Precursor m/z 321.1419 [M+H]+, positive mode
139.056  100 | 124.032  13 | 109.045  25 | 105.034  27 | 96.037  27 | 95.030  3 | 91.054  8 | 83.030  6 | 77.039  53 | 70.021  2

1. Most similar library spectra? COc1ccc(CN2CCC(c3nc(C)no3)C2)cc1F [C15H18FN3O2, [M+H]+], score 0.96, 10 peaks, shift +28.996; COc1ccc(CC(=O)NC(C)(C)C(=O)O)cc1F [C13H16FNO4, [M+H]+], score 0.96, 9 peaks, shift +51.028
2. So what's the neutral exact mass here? 320.1336
3. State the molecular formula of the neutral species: C17H18F2N2O2
4. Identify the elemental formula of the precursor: C17H19F2N2O2+
5. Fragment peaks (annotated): 139.056 C8H8FO+, 124.032 C7H5FO+, 109.045 C7H6F+, 105.034 C7H5O+, 96.037 C6H5F+, 91.054 C7H7+, 83.030 C5H4F+, 77.039 C6H5+
6. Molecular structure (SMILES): COc1ccc(CN(C)C(=O)NCc2ccc(F)cc2)cc1F
7. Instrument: Bruker timsTOF Pro 2
8. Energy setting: 60 eV
9. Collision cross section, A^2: 173.1
